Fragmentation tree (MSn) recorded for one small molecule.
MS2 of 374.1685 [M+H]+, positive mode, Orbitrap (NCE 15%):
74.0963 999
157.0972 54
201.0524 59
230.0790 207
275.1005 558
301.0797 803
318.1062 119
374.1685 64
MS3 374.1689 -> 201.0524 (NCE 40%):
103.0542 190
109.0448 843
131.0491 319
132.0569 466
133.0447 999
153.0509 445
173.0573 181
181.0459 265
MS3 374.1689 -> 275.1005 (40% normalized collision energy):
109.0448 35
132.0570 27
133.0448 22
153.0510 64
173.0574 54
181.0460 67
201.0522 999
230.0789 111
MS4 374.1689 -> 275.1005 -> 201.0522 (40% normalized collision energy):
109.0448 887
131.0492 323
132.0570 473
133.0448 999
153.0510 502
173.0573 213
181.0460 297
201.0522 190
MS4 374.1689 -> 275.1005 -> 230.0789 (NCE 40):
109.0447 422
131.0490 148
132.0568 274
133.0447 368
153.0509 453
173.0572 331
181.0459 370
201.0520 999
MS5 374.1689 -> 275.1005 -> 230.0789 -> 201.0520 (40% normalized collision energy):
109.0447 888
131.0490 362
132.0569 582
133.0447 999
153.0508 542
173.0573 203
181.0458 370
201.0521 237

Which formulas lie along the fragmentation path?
C17H23F3N3O3+ -(C7H15N3O2)-> C10H8F3O+
C17H23F3N3O3+ -(C5H9NO)-> C12H14F3N2O2+ -(C2H6N2O)-> C10H8F3O+
C17H23F3N3O3+ -(C5H9NO)-> C12H14F3N2O2+ -(CH3NO)-> C11H11F3NO+ -(CH3N)-> C10H8F3O+
1. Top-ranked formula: C17H22F3N3O3
2. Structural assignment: CC(C)(C)NC(=O)NC(=O)CNC1Cc2ccccc2OC1C(F)(F)F
